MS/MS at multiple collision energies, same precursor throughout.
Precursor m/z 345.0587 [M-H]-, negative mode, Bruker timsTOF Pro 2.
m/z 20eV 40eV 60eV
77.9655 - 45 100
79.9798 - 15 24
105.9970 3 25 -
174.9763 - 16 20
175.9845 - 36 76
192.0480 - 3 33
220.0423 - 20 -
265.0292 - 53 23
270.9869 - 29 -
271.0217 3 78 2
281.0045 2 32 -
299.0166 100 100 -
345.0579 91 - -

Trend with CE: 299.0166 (C11H11N2O4S2-) dominant early, 77.9655 (NO2S-) dominant late.
1. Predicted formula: C13H18N2O5S2
2. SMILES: CCOC(=O)C1CCCN1C(=O)c1sc(S(N)(=O)=O)cc1C
